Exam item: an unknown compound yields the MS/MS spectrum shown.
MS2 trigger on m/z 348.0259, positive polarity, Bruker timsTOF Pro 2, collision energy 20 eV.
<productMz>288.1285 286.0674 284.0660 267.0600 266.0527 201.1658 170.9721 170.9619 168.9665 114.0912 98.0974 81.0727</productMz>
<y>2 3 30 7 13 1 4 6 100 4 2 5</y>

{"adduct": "[M+H]+", "neutral_mass": "347.0191", "precursor_ion": "C13H19BrNO3S+", "fragments": "114.0912 C6H12NO+", "formula": "C13H18BrNO3S", "rdbe": "5", "groups": "alcohol; sulfonamide; benzene ring; aryl bromide", "smiles": "O=S(=O)(Cc1ccc(Br)cc1)NC1CCCCC1O"}
